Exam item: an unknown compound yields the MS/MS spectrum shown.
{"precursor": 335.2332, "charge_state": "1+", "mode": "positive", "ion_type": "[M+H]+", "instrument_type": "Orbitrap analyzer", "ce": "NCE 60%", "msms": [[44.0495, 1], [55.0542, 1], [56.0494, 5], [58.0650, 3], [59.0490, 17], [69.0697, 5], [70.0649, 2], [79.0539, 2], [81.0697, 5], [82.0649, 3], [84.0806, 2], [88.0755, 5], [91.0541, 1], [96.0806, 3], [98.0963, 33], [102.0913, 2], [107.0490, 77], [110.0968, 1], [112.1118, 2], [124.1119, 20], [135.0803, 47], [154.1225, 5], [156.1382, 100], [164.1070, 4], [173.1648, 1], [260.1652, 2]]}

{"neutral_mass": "334.2256", "precursor_ion": "C19H31N2O3+", "formula": "C19H30N2O3", "rdbe": "6", "smiles": "CCOc1ccc(CC(=O)NCC2CCN(CCOC)CC2)cc1"}
